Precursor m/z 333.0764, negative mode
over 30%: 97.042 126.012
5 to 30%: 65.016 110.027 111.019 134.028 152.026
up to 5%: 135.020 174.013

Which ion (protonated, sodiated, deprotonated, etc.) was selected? [M-H]-
Molecule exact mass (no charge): 334.0833
Deduce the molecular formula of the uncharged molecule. C15H15ClN4O3
Main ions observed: 126.012 C6H5ClN-, 110.027 C5H4NO2-, 97.042 C4H5N2O-
Substructure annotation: lactam, urea, benzene ring, aryl chloride
Best-matching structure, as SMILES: O=C1C(NC(=O)Nc2cc(C)no2)CCN1c1ccc(Cl)cc1
So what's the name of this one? 1-[1-(4-chlorophenyl)-2-oxopyrrolidin-3-yl]-3-(3-methyl-1,2-oxazol-5-yl)urea
MS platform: Bruker timsTOF Pro 2
Which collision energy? 60 eV
Collision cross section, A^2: 182.3
